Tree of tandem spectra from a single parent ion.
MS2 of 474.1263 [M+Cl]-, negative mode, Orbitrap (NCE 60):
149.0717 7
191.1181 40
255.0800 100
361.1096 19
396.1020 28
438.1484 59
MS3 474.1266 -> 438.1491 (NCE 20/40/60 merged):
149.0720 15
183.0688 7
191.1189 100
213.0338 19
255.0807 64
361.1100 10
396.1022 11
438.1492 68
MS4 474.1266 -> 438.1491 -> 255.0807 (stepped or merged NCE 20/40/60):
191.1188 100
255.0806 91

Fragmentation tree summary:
C23H25ClN3O4S- -(ClH)-> C23H24N3O4S- -(C12H9NO)-> C11H15N2O3S-
Formula	C23H25N3O4S
Smiles	CC(C)N1CCCn2cc(S(=O)(=O)Nc3ccc(Oc4ccccc4)cc3)cc2C1=O
Name	1-OXO-N-(4-PHENOXYPHENYL)-2-(PROPAN-2-YL)-1H,2H,3H,4H,5H-PYRROLO[1,2-A][1,4]DIAZEPINE-8-SULFONAMIDE
